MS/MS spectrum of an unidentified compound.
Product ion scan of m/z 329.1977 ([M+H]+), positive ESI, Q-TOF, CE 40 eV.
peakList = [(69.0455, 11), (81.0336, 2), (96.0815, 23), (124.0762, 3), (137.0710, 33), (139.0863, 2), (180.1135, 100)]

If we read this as [M+H]+, the neutral should be 329.1977 - 1.0073 = 328.1904 Da.
Of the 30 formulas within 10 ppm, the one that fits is C18H24N4O2 (+1.5 ppm, RDBE 9).
Fragment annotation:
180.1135 C9H14N3O+, loss of C9H11NO
137.0710 C7H9N2O+, loss of C11H16N2O
96.0815 C6H10N+, loss of C12H15N3O2
69.0455 C3H5N2+, loss of C15H20N2O2
Substructure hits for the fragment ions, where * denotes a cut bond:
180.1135 *CN1CCC(c2nc(C)no2)CC1
96.0815 *CN1CCC(*)CC1
Compound: N-(3-ethylphenyl)-2-[4-(3-methyl-1,2,4-oxadiazol-5-yl)piperidin-1-yl]acetamide. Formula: C18H24N4O2. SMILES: CCc1cccc(NC(=O)CN2CCC(c3nc(C)no3)CC2)c1.
